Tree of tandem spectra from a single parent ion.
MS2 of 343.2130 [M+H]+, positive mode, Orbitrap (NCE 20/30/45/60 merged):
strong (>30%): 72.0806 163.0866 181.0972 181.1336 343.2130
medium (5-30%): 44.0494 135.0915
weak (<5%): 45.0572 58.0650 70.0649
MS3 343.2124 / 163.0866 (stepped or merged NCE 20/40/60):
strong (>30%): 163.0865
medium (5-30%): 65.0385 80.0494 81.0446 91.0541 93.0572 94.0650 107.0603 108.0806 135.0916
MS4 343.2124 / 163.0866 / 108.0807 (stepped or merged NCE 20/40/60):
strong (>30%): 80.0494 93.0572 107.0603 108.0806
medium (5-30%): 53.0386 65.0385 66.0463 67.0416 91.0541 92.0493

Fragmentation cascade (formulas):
C19H27N4O2+, minus C10H16N2O gives C9H11N2O+, minus C2HNO gives C7H10N+
Formula	C19H26N4O2
Smiles	CN(C)CCOc1ccc(NC(=O)c2n[nH]c3c2CCCCC3)cc1
